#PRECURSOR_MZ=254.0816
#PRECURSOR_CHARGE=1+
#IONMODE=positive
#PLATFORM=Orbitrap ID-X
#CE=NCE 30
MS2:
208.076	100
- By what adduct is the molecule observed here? [M+H]+
- Candidate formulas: C15H11NO3 (+1.7 ppm), C10H14F3NOS (-2.0 ppm), C7H12F5NO3 (+2.3 ppm), C13H13F2NS (+2.6 ppm); 11 CHNOPSFCl formulas within 5 ppm
- What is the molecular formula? C15H11NO3
- Please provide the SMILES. O=C(O)Cc1cccc2oc(-c3ccccc3)nc12
